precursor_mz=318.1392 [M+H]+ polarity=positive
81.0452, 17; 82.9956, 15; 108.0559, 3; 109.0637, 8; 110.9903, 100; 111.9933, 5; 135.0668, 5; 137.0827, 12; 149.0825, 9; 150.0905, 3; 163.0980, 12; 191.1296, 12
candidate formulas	C12H17F6N3 (-2.3 ppm), C15H19N5OS (+2.8 ppm), C20H16FN3 (-2.8 ppm), C11H24FNO6S (+3.4 ppm), C12H25F2NO2S2 (+7.7 ppm); 39 CHNOPSFCl formulas within 10 ppm
formula	C15H19N5OS
fragments	110.9903 C5H3OS+, 82.9956 C4H3S+, 81.0452 C4H5N2+
rdbe	9
smiles	CNc1cc(N2CCCC2CNC(=O)c2ccsc2)ncn1
instrument	Bruker timsTOF Pro 2
collision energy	60 eV
ccs	176.3
